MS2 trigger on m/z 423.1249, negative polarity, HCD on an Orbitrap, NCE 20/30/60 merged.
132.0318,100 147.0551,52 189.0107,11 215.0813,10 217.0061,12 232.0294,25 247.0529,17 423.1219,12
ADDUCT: [M-H]-
NEUTRAL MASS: 424.1318
FORMULA: C20H20N6O3S
CLASS: Triazoles
SMILES: COc1cc(OC)cc(-n2nnc(-c3nsc(Nc4ccccc4OC)n3)c2C)c1
